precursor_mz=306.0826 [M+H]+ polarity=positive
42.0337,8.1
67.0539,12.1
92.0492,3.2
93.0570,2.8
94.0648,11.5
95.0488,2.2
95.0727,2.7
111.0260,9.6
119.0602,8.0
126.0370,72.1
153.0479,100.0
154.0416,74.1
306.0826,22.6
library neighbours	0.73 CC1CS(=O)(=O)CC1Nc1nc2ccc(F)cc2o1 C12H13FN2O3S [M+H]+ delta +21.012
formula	C15H16ClN3S
precursor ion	C15H17ClN3S+
smiles	CC(=NNc1nc2c(s1)CCCC2)c1ccc(Cl)cc1
name	4,5,6,7-tetrahydro-1,3-benzothiazol-2(3H)-one [1-(4-chlorophenyl)ethylidene]hydrazone
instrument	Orbitrap ID-X
collision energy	stepped or merged NCE 20/30/60
